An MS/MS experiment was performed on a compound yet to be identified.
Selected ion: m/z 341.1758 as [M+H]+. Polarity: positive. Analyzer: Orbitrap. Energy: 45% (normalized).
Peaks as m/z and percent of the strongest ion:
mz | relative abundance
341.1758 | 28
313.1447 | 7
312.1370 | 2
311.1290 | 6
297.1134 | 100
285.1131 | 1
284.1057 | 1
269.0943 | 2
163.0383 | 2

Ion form [M+H]+; neutral M computed as 341.1758 - 1.0073 = 340.1685.
Only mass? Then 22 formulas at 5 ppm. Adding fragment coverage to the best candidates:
C18H25FO5 -0.2 ppm, 97%
C15H30Cl2N2O2 +0.3 ppm, 99%
C14H21F5N4 -0.3 ppm, 99%
C12H18F2N10 +0.4 ppm, 99%
C22H20N4 -0.8 ppm, 99%
Candidate C22H20N4 preferred (-0.8 ppm, RDBE 15); candidates such as C14H21F5N4 achieve the same coverage only with more heteroatom kinds.
Taking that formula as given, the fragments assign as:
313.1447 C20H17N4+, loss of ethylene (C2H4)
311.1290 C20H15N4+, loss of C2H6
297.1134 C19H13N4+, loss of C3H8
It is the C22H20N4 compound drawn as c1cccc2nc3c(C#N)c(-c4ccccc4)cc(N(CC)CC)n3c12.
